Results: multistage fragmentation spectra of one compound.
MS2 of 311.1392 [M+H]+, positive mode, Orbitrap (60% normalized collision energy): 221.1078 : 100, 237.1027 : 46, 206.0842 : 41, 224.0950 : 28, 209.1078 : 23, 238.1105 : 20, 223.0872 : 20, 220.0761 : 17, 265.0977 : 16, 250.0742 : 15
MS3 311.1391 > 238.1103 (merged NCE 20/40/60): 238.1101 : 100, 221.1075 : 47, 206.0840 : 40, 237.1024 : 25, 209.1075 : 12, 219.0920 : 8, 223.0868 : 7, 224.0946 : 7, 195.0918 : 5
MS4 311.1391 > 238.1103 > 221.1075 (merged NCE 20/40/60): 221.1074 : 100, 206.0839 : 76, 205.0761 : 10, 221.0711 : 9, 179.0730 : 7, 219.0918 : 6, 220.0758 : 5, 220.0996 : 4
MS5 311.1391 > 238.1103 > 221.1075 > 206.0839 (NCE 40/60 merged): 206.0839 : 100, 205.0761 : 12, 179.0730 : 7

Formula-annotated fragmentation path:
C18H19N2O3+ -(C3H5O2)-> C15H14N2O+ -(HO)-> C15H13N2+ -(CH3)-> C14H10N2+
What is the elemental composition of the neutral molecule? C18H18N2O3
Identify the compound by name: VEGF Receptor 2 Kinase Inhibitor I
Tentative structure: CCOC(=O)c1c(C)[nH]c(C=C2C(=O)Nc3ccccc32)c1C
